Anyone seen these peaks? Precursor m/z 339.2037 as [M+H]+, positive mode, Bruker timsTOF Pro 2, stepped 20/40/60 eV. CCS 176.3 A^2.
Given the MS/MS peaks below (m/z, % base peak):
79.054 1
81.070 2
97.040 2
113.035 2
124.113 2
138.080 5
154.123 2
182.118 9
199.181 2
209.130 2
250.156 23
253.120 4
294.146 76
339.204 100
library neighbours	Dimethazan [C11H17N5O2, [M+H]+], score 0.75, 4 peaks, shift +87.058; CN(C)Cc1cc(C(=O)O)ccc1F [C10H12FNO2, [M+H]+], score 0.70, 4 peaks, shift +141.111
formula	C16H26N4O4
precursor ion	C16H27N4O4+
fragments	294.146 C14H20N3O4+; 253.120 C12H17N2O4+; 250.156 C13H20N3O2+; 182.118 C10H16NO2+; 138.080 C7H10N2O+
smiles	Cc1nn(CC(=O)N2CC3(CCCC3)OCC2CN(C)C)c(=O)o1
